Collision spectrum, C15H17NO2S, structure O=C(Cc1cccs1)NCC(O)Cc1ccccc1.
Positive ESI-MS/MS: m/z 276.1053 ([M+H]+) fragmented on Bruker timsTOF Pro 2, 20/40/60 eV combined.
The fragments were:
65.039	2
91.054	78	C7H7+
97.011	68	C5H5S+
99.026	2	C5H7S+
115.055	33	C9H7+
117.070	100	C9H9+
125.006	12	C6H5OS+
126.037	17	C6H8NS+
134.097	28	C9H12N+
142.032	4	C6H8NOS+
152.107	5	C9H14NO+
154.032	8	C7H8NOS+
258.095	31	C15H16NOS+
276.106	2	C15H18NO2S+
